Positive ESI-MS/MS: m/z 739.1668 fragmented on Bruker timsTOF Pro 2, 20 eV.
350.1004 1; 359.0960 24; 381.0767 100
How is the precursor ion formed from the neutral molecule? [2M+Na]+
State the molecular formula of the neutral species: C17H12F2N4O3
What's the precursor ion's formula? C34H24F4N8NaO6+
